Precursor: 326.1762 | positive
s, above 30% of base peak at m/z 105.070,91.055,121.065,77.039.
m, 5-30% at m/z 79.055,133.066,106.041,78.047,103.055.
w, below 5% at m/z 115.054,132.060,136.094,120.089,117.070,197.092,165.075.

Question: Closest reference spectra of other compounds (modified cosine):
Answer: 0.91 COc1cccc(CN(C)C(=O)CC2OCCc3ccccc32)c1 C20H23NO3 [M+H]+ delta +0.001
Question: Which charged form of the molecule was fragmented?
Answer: [M+H]+
Question: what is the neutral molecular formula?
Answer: C20H23NO3
Question: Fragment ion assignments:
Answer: 133.066 C9H9O+; 121.065 C8H9O+; 106.041 C7H6O+; 105.070 C8H9+; 91.055 C7H7+; 79.055 C6H7+; 78.047 C6H6+; 77.039 C6H5+
Question: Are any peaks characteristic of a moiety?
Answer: 91.055 = benzyl/tropylium, 77.039 = phenyl
Question: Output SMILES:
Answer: COc1cccc(CN(C)C(=O)CC2CCOc3ccccc32)c1
Question: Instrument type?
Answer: Bruker timsTOF Pro 2
Question: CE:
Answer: 60 eV
